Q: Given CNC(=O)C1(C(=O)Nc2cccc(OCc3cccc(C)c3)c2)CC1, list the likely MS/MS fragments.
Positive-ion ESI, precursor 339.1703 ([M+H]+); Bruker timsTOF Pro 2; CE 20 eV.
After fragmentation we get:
(105.070 m/z, 100)
(126.055 m/z, 91)
(214.123 m/z, 7)
(216.066 m/z, 5)
(240.103 m/z, 3)
(247.108 m/z, 2)
(290.118 m/z, 5)
(308.129 m/z, 15)
(321.160 m/z, 19)
(339.171 m/z, 14)
CCS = 187.3
